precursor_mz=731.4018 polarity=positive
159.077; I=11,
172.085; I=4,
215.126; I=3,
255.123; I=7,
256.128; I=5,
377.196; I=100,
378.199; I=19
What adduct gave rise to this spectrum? [2M+Na]+
Neutral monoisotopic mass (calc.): 354.2056
Suggest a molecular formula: C20H26N4O2
Annotated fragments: 255.123 C12H16N4NaO+; 172.085 C8H11N3Na+; 159.077 C9H12NaO+
Structure, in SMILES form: N1(C(=O)COc2c(C)cccc2C)CCCC1c1ccc(N(C)C)nn1
What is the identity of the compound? 1-{2-[6-(dimethylamino)pyridazin-3-yl]pyrrolidin-1-yl}-2-(2,6-dimethylphenoxy)ethan-1-one
MS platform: Bruker timsTOF Pro 2
Which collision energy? stepped 20/40/60 eV
Collision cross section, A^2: 265.1
